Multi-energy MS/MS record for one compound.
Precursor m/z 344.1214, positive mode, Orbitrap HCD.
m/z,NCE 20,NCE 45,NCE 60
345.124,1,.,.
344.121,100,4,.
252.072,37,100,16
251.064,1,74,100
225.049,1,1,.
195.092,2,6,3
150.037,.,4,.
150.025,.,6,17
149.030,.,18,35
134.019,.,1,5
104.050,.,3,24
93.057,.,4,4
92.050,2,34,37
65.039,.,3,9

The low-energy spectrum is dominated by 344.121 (C21H18N3S+), the high-energy spectrum by 251.064 (C15H11N2S+).
Q: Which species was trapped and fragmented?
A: [M+H]+
Q: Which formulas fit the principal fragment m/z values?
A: 252.072 C15H12N2S+; 251.064 C15H11N2S+; 92.050 C6H6N+
Q: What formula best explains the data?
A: C21H17N3S
Q: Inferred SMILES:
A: c1ccc(N=c2scc(-c3ccccc3)n2Cc2cccnc2)cc1
